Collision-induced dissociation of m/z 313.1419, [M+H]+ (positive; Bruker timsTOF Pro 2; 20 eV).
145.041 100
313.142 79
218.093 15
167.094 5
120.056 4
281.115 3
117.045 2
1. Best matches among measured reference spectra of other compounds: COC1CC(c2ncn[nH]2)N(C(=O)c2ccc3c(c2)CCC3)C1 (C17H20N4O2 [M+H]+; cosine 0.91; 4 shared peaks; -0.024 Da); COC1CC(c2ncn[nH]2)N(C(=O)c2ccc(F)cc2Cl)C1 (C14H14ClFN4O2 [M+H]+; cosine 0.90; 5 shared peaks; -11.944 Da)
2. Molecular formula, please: C15H16N6O2
3. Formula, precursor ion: C15H17N6O2+
4. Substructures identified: amide, methoxy, benzene ring, pyrrolidine, pyrazole
5. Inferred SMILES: c1(C2CC(OC)CN2C(=O)c2cccc3[nH]ncc23)ncn[nH]1
